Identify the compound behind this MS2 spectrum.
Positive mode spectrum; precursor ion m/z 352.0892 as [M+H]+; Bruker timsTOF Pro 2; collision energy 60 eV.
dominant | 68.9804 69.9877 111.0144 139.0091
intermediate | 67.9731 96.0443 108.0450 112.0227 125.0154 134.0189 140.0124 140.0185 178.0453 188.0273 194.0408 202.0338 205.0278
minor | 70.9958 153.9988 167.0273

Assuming [M+H]+, subtracting the adduct gives 352.0892 - 1.0073 = 351.0819 Da for the neutral.
The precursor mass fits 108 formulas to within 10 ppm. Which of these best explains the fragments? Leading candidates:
C14H17N5O2S2 -1.3 ppm, 99%
C11H15F2N5O4S +1.8 ppm, 98%
C16H18ClN3O2S +3.1 ppm, 99%
The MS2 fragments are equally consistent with C16H18ClN3O2S and with C14H17N5O2S2; C16H18ClN3O2S is the formula (+3.1 ppm, RDBE 9).
Assigned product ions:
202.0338 C11H8NOS+, loss of C5H11ClN2O
188.0273 C9H6N3S+, loss of C7H13ClO2
167.0273 C7H7N2OS+, loss of C9H12ClNO
140.0185 C6H6NOS+, loss of C10H13ClN2O
125.0154 C7H6Cl+, loss of C9H13N3O2S; chlorobenzyl
112.0227 C5H6NS+, loss of C11H13ClN2O2
111.0144 C5H5NS+, loss of C11H14ClN2O2
96.0443 C5H6NO+, loss of C11H13ClN2OS
Matched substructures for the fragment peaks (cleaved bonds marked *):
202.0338 *c1ccc(OCc2nc(C)c(*)s2)cc1
140.0185 *Cc1nc(C)c(C(*)=O)s1
112.0227 *Cc1nc(C)c(*)s1
111.0144 *Cc1nc(C)c(*)s1
Compound: Cc1nc(COc2ccc(Cl)cc2)sc1C(=O)N1CCC(N)C1; Formula: C16H18ClN3O2S
